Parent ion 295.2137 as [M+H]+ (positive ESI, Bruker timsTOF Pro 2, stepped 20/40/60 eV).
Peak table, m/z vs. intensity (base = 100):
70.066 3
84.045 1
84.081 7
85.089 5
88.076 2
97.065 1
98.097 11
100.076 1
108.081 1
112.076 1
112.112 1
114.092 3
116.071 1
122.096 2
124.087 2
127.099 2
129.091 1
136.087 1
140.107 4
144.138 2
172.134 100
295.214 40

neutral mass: 294.2056
precursor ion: C15H27N4O2+
fragments: 172.134 C9H18NO2+, 140.107 C8H14NO+, 98.097 C6H12N+, 85.089 C5H11N+, 84.081 C5H10N+
formula: C15H26N4O2
rdbe: 5
groups: methoxy; tertiary amine; morpholine
smiles: COCC1CN(Cc2nnc3n2CCCC3)CC(C)(C)O1
name: 6-(methoxymethyl)-2,2-dimethyl-4-({5H,6H,7H,8H-[1,2,4]triazolo[4,3-a]pyridin-3-yl}methyl)morpholine
